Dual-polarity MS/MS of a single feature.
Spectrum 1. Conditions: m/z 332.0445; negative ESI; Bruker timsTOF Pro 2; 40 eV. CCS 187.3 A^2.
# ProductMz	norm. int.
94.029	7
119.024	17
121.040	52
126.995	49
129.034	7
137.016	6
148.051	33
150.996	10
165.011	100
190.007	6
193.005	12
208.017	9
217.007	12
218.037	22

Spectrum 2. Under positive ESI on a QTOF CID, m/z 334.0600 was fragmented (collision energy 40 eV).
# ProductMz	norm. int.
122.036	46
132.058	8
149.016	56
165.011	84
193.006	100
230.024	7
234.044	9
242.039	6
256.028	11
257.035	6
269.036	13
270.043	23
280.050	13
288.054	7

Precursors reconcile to 333.0518 from 332.0445 as [M-H]-, 333.0527 from 334.0600 as [M+H]+.
Proposed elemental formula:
C15H12ClN3O4
Exercise: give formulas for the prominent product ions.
from the [M-H]- precursor, 193.005 C10H6ClO2-, 165.011 C9H6ClO-, 148.051 C7H6N3O-, 126.995 C6H4ClO-, 119.024 C6H3N2O-
Structure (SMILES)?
O=C(O)Cn1ccc(NC(=O)C2=Cc3cc(Cl)ccc3OC2)n1
